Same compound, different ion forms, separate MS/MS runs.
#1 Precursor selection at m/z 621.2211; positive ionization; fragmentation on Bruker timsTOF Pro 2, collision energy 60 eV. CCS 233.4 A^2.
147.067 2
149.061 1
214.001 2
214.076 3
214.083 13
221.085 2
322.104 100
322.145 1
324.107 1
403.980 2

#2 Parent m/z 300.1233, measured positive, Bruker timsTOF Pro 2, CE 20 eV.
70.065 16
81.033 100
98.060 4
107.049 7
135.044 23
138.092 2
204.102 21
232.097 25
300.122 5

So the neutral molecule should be 299.1159 from 621.2211 as [2M+Na]+, 299.1160 from 300.1233 as [M+H]+.
Question: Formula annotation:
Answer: C17H17NO4
Question: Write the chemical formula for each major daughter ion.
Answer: from the [M+H]+ precursor, 232.097 C13H14NO3+; 204.102 C12H14NO2+; 135.044 C8H7O2+; 81.033 C5H5O+; 70.065 C4H8N+
Question: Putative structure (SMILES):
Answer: c1(CN(C(=O)C2COc3ccccc3O2)C2CC2)ccco1
